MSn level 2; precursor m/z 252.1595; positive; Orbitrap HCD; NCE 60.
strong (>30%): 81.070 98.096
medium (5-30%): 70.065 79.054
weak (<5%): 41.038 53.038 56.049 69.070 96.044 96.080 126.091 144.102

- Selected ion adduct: [M+H]+
- Assigned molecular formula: C14H21NO3
- Any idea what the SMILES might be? C1C=CCC(C(=O)N2CCCC(C)(C(=O)O)C2)C1
- Compound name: 1-(cyclohex-3-ene-1-carbonyl)-3-methylpiperidine-3-carboxylic acid
